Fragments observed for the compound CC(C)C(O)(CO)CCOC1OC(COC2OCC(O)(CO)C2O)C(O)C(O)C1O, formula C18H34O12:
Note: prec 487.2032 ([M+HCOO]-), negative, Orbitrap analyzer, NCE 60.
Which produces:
BEGIN PEAKS
mass = 55.019; h = 4
mass = 59.014; h = 100
mass = 71.014; h = 70
mass = 73.029; h = 29
mass = 83.014; h = 7
mass = 85.029; h = 21
mass = 89.024; h = 43
mass = 95.014; h = 4
mass = 97.029; h = 4
mass = 99.009; h = 29
mass = 101.024; h = 42
mass = 113.024; h = 19
mass = 115.040; h = 4
mass = 119.035; h = 5
mass = 125.024; h = 5
mass = 147.102; h = 9
END PEAKS
